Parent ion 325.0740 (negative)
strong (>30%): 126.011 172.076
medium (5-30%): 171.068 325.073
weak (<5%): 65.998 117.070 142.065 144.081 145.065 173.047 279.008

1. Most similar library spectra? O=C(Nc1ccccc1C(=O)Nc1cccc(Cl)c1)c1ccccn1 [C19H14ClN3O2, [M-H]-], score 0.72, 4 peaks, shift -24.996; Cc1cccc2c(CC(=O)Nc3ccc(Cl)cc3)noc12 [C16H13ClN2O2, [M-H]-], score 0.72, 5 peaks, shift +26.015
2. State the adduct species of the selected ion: [M-H]-
3. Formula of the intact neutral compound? C18H15ClN2O2
4. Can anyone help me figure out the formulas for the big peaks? 172.076 C11H10NO-, 144.081 C10H10N-, 126.011 C6H5ClN-
5. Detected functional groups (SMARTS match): amide, benzene ring, aryl chloride
6. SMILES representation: Cc1ccc(-c2cc(CC(=O)Nc3ccc(Cl)cc3)no2)cc1
7. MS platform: Orbitrap ID-X
8. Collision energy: NCE 30
